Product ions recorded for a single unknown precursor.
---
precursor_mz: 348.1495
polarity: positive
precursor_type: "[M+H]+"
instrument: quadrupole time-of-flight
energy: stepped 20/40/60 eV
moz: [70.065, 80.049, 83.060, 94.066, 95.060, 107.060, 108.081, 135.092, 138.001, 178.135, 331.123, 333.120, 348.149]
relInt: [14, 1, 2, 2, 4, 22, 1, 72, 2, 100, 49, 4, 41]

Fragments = 331.123 C16H19N4O2S+, 178.135 C10H16N3+, 135.092 C8H11N2+, 107.060 C6H7N2+, 95.060 C5H7N2+, 70.065 C4H8N+
Neutral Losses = H3N (ammonia) to 331.123
Formula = C16H21N5O2S
Rdbe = 9
Groups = amide, tertiary amine, piperidine, thiophene, pyrazole
Smiles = Cn1cc(C2CCN(CC(=O)Nc3sccc3C(N)=O)CC2)cn1
Name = 2-{2-[4-(1-methyl-1H-pyrazol-4-yl)piperidin-1-yl]acetamido}thiophene-3-carboxamide
